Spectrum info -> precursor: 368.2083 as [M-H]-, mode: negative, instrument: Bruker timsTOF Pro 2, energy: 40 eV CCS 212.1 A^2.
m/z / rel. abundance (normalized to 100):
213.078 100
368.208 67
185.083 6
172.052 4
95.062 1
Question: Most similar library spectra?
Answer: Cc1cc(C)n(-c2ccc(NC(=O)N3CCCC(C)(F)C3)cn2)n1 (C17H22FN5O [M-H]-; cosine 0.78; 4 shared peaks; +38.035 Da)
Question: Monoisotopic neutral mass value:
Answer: 369.2165
Question: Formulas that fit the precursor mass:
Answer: C20H35NOS2 (-1.2 ppm), C20H27N5O2 (-2.4 ppm), C13H32FN7S2 (+3.0 ppm), C12H29ClFN9O (-3.2 ppm); 32 CHNOPSFCl formulas within 10 ppm
Question: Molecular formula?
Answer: C20H27N5O2
Question: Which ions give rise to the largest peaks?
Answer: 213.078 C11H9N4O-; 185.083 C10H9N4-
Question: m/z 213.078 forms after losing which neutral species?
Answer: C9H17NO
Question: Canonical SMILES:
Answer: Cc1cc(C)n(-c2ccc(NC(=O)N3CCCC4(CCOCC4)C3)cn2)n1
